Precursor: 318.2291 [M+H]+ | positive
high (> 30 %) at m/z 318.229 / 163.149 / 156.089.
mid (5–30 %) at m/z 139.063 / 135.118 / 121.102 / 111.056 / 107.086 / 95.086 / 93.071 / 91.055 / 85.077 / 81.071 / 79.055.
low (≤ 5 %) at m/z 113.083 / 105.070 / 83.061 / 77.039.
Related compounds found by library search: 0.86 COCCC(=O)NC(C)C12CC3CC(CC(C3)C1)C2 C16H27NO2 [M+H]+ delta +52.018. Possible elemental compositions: C17H27N5O (+0.8 ppm), C16H32ClN3O (-4.9 ppm), C17H32FNOS (+9.3 ppm); 9 CHNOPSFCl formulas within 10 ppm. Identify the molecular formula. C17H27N5O. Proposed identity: 1-[1-(adamantan-1-yl)ethyl]-3-(1,5-dimethyl-1H-1,2,3-triazol-4-yl)urea. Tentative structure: Cc1c(NC(=O)NC(C)C23CC4CC(CC(C4)C2)C3)nnn1C. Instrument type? Bruker timsTOF Pro 2. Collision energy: stepped 20/40/60 eV. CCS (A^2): 185.8.
